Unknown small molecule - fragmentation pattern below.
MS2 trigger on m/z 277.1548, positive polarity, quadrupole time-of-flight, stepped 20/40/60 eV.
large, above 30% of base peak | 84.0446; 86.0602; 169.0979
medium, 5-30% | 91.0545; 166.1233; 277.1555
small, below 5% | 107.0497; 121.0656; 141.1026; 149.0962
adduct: [M+H]+
neutral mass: 276.1474
precursor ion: C15H21N2O3+
fragments: 169.0979 C8H13N2O2+, 166.1233 C10H16NO+, 141.1026 C7H13N2O+, 121.0656 C8H9O+, 91.0545 C7H7+, 86.0602 C4H8NO+, 84.0446 C4H6NO+
formula: C15H20N2O3
rdbe: 7
groups: amide; lactam; benzene ring
smiles: Cc1ccccc1OCC(C)NC(=O)C1CCC(=O)N1
